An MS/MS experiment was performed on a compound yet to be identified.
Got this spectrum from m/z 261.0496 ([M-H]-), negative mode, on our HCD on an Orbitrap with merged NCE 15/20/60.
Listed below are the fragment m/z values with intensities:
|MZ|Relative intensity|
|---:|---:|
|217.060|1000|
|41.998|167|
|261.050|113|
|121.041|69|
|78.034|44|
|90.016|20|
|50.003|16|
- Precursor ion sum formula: C10H8F3N2O3-
- Which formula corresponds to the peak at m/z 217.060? C9H8F3N2O-
- Class-specific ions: 41.998 = cyanate
- Empirical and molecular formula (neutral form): C10H9F3N2O3
- What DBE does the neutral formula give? 6
- Identify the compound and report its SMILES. O=C(O)c1cccc(C(=O)NCCC(F)(F)F)n1
